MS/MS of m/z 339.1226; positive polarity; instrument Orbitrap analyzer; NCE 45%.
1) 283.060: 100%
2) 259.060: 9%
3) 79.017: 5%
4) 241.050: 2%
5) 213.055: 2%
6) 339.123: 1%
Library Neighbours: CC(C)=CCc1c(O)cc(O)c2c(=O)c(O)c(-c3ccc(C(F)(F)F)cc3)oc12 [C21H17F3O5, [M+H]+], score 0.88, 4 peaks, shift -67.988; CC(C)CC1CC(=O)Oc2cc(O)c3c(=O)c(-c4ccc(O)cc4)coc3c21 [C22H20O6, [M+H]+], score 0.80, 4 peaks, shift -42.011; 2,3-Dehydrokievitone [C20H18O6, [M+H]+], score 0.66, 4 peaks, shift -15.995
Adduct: [M+H]+
Formula: C20H18O5
Class: Phenylpropanoids and polyketides / Isoflavonoids
Np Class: Shikimates and Phenylpropanoids / Isoflavonoids / Isoflavones
Groups: phenol; benzene ring; prenyl
Name: Lupiwighteone
Smiles: CC(C)=CCc1c(O)cc(O)c2c(=O)c(-c3ccc(O)cc3)coc12
Main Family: Fabaceae
